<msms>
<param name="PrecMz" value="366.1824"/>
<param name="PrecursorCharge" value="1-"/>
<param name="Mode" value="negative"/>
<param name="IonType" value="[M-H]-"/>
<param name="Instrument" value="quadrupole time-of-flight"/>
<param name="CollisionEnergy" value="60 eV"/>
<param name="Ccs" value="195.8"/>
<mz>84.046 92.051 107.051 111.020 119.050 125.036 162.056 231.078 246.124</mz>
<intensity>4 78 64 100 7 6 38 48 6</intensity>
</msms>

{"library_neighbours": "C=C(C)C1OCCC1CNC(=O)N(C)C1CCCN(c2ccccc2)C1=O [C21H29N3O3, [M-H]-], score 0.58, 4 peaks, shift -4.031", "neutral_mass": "367.1896", "formula": "C21H25N3O3", "precursor_ion": "C21H24N3O3-", "rdbe": "11", "smiles": "C1CCN(c2ccccc2)C(=O)C1N(C)C(=O)NCCc1cccc(O)c1", "name": "1-[2-(3-hydroxyphenyl)ethyl]-3-methyl-3-(2-oxo-1-phenylpiperidin-3-yl)urea"}
